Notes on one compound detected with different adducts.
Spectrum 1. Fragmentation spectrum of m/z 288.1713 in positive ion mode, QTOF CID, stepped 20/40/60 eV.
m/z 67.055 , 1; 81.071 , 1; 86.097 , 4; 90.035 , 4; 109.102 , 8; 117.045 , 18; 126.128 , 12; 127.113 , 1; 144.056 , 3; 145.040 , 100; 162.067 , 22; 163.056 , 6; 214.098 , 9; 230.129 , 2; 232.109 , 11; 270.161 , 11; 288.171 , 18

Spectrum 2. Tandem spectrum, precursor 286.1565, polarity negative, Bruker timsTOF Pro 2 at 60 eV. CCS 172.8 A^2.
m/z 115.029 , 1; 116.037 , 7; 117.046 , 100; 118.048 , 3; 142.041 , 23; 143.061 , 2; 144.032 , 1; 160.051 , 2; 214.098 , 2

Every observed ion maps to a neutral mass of 287.1640 from 288.1713 as [M+H]+, 287.1638 from 286.1565 as [M-H]-.
1. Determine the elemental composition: C16H21N3O2
2. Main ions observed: from the [M-H]- precursor, 142.041 C8H4N3-; 117.046 C7H5N2-; 116.037 C7H4N2-
3. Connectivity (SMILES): CC1(C)CC(NC(=O)c2c[nH]c3cccnc23)C(C)(C)O1
